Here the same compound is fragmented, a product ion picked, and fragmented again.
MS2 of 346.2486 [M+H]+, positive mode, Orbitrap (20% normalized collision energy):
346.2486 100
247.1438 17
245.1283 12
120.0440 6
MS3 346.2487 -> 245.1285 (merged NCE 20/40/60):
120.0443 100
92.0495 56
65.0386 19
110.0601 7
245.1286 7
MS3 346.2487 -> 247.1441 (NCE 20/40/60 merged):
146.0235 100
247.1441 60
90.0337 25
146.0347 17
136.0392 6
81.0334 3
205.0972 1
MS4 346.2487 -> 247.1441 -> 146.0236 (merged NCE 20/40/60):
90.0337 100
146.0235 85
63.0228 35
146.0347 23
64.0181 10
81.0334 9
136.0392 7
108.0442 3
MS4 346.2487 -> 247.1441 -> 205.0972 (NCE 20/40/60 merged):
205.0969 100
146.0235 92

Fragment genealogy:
C20H32N3O2+ -(C6H15N)-> C14H17N2O2+
C20H32N3O2+ -(C6H13N)-> C14H19N2O2+ -(C6H15N)-> C8H4NO2+
C20H32N3O2+ -(C6H13N)-> C14H19N2O2+ -(C3H6)-> C11H13N2O2+
Q: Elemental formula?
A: C20H31N3O2
Q: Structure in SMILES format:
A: CCCN(CCC)C(=O)c1ccc(NC(=O)NC2CCCCC2)cc1
